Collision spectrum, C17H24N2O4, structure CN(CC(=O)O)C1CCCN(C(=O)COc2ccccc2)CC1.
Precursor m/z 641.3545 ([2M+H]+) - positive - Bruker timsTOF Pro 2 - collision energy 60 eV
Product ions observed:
# abundant
232.135
# less abundant
98.099,107.050,111.103,138.093,204.142
# low abundance
96.084,120.080,152.070,164.070,178.086,205.135
